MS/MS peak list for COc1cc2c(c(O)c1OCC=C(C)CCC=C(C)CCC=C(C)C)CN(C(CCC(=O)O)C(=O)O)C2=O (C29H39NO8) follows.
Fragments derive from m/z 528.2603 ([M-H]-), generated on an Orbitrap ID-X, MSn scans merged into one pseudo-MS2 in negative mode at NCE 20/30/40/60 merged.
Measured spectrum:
LESS ABUNDANT [5 to 30%]: 176.0351 [C9H6NO3-]; 191.0220 [C9H5NO4-]; 206.0452 [C10H8NO4-]; 235.0841; 279.0734 [C13H13NO6-]
ABUNDANT [over 30%]: 177.0065; 192.0299 [C9H6NO4-]; 196.0611 [C9H10NO4-]; 205.0374 [C10H7NO4-]; 220.0608 [C11H10NO4-]; 224.0557 [C10H10NO5-]; 239.0790
